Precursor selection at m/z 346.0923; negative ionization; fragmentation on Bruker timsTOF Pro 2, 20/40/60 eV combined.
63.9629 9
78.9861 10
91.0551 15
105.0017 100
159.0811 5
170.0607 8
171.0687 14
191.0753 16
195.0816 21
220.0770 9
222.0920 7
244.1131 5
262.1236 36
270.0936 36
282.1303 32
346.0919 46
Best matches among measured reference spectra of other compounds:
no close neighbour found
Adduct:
[M-H]-
Which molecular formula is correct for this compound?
C18H18FNO3S
What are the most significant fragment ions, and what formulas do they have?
282.1303 C18H17FNO-; 262.1236 C18H16NO-; 171.0687 C11H9NO-; 105.0017 C3H5O2S-; 91.0551 C7H7-
Functional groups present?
amide, sulfone, benzene ring, aryl fluoride
Identify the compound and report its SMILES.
O=C(NC(Cc1ccccc1)c1ccccc1F)C1CCS1(=O)=O
